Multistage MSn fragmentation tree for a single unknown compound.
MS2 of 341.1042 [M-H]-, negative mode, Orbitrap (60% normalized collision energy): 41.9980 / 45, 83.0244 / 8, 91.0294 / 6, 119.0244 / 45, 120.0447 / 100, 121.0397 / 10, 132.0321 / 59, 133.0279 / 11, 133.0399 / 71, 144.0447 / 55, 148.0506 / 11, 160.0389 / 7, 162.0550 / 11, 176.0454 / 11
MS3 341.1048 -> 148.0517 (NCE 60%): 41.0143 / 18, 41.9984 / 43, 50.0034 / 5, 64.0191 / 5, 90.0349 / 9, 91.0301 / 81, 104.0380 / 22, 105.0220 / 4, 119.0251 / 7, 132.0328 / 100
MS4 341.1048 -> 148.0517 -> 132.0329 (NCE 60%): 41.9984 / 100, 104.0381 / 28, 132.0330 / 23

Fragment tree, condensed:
C17H14FN4O3- -(C10H8FNO2)-> C7H6N3O- -(H2N)-> C7H4N2O-
formula	C17H15FN4O3
smiles	Cc1ccc(F)c(NC(=O)Cn2cc(-c3nnc(C)o3)ccc2=O)c1
name	N-(2-FLUORO-5-METHYLPHENYL)-2-[5-(5-METHYL-1,3,4-OXADIAZOL-2-YL)-2-OXO-1,2-DIHYDROPYRIDIN-1-YL]ACETAMIDE
